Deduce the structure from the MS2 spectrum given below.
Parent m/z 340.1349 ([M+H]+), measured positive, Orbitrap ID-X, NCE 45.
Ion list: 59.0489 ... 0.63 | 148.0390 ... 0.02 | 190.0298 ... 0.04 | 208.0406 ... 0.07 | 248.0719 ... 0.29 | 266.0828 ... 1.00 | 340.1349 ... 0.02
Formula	C20H18FNO3
Smiles	c1cc(C(=O)c2cn(CCOC)c3ccc(F)cc3c2=O)ccc1C
